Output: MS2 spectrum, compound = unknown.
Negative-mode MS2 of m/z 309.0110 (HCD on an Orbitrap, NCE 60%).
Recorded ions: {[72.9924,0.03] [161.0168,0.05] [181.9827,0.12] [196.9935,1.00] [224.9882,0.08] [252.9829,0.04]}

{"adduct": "[M-H]-", "neutral_mass": "310.0179", "precursor_ion": "C13H10ClN2O3S-", "formula": "C13H11ClN2O3S", "rdbe": "9", "groups": "amide, benzene ring, thiazole, aryl chloride", "smiles": "Cc1ccc(Cl)c2sc(NC(=O)C3=COCCO3)nc12"}
